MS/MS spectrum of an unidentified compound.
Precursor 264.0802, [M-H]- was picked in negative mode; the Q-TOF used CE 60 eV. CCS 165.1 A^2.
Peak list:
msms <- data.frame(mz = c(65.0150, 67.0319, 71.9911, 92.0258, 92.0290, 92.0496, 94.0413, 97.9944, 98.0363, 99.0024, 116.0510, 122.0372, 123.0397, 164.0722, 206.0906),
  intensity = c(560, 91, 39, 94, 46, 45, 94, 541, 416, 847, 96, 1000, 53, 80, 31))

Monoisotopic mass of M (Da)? 265.0885
Annotated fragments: 164.0722 C9H10NO2-, 116.0510 C8H6N-, 99.0024 C3H3N2S-, 97.9944 C3H2N2S-, 92.0496 C6H6N-, 65.0150 C3HN2-
MolecularFormula: C12H15N3O2S
Unsaturation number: 7
Which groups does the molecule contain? amide, thiazole
2D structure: O=C(CNC(=O)C1CCC2CC21)Nc1nccs1
